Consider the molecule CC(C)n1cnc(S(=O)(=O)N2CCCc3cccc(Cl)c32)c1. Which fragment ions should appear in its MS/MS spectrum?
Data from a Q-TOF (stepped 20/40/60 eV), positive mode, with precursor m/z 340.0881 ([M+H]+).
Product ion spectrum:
strong (>30%): 167.050 166.043
medium (5-30%): 340.089 132.081 130.066 131.074
weak (<5%): 117.058 152.027
CCS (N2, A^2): 174.9
